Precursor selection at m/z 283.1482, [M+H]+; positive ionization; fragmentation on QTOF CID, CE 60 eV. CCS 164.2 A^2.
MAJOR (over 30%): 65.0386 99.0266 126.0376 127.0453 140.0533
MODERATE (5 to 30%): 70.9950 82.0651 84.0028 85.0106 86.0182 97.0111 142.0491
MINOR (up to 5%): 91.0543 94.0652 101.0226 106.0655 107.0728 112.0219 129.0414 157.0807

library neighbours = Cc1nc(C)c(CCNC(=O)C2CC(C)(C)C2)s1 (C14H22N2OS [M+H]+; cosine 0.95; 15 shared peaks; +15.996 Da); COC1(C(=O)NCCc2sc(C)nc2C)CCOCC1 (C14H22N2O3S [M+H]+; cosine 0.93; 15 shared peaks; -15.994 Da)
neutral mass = 282.1402
candidate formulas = C7H22N8S2 (+0.1 ppm), C14H22N2O2S (+2.6 ppm), C16H20F2O2 (-7.8 ppm), C16H23ClO2 (+8.0 ppm), C7H19FN8OS (+8.0 ppm); 21 CHNOPSFCl formulas within 10 ppm
formula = C14H22N2O2S
fragments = 140.0533 C7H10NS+; 127.0453 C6H9NS+; 126.0376 C6H8NS+; 97.0111 C5H5S+; 65.0386 C5H5+
rdbe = 5
groups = amide; thiazole
smiles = CCOC1CC(C(=O)NCCc2sc(C)nc2C)C1
name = N-[2-(2,4-dimethyl-1,3-thiazol-5-yl)ethyl]-3-ethoxycyclobutane-1-carboxamide
